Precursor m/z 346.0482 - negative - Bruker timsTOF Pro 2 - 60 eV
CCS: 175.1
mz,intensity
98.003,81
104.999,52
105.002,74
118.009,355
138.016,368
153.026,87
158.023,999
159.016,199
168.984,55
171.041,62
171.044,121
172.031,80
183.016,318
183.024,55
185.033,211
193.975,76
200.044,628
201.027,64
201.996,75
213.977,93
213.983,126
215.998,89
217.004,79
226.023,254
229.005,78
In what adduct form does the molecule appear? [M-H]-
Give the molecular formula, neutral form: C13H12F3N3O3S
Determine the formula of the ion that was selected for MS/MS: C13H11F3N3O3S-
Write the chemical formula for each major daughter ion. 213.983 C8HF3N2S-; 185.033 C8H4F3N2-; 183.016 C8H2F3N2-; 158.023 C7H3F3N-; 138.016 C7H2F2N-
What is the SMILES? CCOC(=O)NC(=O)CSc1nc(C)cc(C(F)(F)F)c1C#N
Compound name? ethyl N-(2-{[3-cyano-6-methyl-4-(trifluoromethyl)pyridin-2-yl]sulfanyl}acetyl)carbamate
